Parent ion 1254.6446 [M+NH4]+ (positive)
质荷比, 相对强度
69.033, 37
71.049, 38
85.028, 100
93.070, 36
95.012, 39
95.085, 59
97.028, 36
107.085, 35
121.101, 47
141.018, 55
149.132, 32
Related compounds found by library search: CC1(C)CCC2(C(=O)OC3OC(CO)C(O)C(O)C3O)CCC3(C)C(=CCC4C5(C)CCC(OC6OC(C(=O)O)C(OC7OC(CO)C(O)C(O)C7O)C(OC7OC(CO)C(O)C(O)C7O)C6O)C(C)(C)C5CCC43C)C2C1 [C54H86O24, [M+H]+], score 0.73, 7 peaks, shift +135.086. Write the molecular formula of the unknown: C59H96O27. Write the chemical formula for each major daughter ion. 141.018 C6H5O4+; 95.012 C5H3O2+; 85.028 C4H5O2+. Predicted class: Lipids and lipid-like molecules > Prenol lipids > Terpene glycosides. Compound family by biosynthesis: Terpenoids > Triterpenoids > Oleanane triterpenoids. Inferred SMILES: CC1OC(OC2C(OC3C(O)C(C(=O)O)OC(OC4CCC5(C)C(CCC6(C)C5CCC57OCC8(CCC(C)(C)CC85)C(O)CC67C)C4(C)C)C3OC3OC(CO)C(OC4OCC(O)C(O)C4O)C(O)C3O)OC(CO)C(O)C2O)C(O)C(O)C1O. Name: Primulic acid 2. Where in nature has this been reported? Primula veris. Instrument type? Orbitrap ID-X. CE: NCE 60%.
